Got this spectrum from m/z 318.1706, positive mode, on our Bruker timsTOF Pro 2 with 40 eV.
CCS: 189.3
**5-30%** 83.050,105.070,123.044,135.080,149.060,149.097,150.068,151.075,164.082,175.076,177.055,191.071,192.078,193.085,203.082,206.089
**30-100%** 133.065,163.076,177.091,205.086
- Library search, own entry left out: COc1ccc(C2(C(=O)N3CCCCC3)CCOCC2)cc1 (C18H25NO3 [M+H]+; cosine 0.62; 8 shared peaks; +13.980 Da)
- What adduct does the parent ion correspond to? [M+H]+
- Neutral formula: C18H23NO4
- Resolved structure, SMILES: CC1(C)CC(=O)Oc2ccc(OCC(=O)NC3CCCC3)cc21
